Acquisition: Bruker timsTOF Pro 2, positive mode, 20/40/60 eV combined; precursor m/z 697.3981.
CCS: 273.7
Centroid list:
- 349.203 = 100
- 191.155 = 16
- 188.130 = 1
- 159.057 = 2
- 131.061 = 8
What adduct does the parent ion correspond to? [2M+H]+. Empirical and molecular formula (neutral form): C21H24N4O. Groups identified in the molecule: amide; aniline nitrogen; benzene ring; pyridine; piperazine. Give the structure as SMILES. c1cnc2[nH]cc(CC(=O)N3CCN(c4ccccc4)CC3CC)c2c1.
